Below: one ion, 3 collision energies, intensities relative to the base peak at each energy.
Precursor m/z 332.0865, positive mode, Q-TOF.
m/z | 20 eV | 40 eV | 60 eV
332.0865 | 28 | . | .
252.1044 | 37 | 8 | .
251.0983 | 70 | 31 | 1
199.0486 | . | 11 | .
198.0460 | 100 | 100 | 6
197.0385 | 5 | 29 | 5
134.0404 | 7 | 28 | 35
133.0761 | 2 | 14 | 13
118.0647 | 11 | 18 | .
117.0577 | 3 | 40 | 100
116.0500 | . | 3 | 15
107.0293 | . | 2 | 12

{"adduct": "[M+H]+", "fragments": "251.0983 C16H12FN2+; 134.0404 C8H5FN+; 117.0577 C8H7N+; 116.0500 C8H6N+; 107.0293 C7H4F+", "formula": "C16H14FN3O2S", "smiles": "N#Cc1cc(F)ccc1CN1CCc2ccc(S(N)(=O)=O)cc21", "name": "1-[(2-cyano-4-fluorophenyl)methyl]-2,3-dihydro-1H-indole-6-sulfonamide"}
